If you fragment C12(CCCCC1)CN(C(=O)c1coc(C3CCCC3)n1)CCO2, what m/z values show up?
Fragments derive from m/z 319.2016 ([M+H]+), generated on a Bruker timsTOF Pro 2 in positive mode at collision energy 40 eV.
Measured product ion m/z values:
81.0703 5 C6H9+
93.0703 4 C7H9+
95.0861 28 C7H11+
96.0085 3 C4H2NO2+
108.0812 4 C7H10N+
136.0766 15 C8H10NO+
138.1286 3 C9H16N+
163.0877 11 C9H11N2O+
164.0712 100 C9H10NO2+
182.0818 21
207.1139 52 C11H15N2O2+
208.1069 12
225.1239 13 C11H17N2O3+
CCS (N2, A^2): 181.1
